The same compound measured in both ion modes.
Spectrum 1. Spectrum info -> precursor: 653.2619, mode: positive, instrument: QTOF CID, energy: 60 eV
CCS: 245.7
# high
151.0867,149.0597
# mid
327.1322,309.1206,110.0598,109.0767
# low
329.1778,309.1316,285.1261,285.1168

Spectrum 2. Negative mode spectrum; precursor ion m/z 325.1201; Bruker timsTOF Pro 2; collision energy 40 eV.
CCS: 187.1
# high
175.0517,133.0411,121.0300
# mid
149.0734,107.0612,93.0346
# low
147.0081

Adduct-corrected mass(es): 326.1273 from 653.2619 as [2M+H]+, 326.1274 from 325.1201 as [M-H]-.
Formula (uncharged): C18H18N2O4. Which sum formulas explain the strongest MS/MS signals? from the [2M+H]+ precursor, 327.1322 C18H19N2O4+; 151.0867 C8H11N2O+; 149.0597 C9H9O2+; 109.0767 C6H9N2+. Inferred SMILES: CC(=O)Nc1cccc(NC(=O)Cc2ccc3c(c2)OCCO3)c1.
